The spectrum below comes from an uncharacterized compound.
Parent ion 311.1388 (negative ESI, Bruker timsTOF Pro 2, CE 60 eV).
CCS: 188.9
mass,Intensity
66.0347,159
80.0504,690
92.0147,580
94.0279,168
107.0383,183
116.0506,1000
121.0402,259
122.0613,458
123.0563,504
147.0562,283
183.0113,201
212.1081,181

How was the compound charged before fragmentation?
[M-H]-
Exact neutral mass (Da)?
312.1474
Can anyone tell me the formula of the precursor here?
C18H19N2O3-
Which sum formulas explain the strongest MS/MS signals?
116.0506 C8H6N-, 92.0147 C5H2NO-, 80.0504 C5H6N-
Formula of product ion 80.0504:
C5H6N-
Neutral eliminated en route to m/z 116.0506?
C10H13NO3
Formula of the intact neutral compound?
C18H20N2O3
What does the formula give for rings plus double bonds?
10
Structural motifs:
carboxylic acid; amide; benzene ring; pyrrolidine
Library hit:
1-methyl-5-(2-methyl-4-phenylpyrrolidine-1-carbonyl)-1H-pyrrole-2-carboxylic acid
Proposed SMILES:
CC1CC(c2ccccc2)CN1C(=O)c1ccc(C(=O)O)n1C
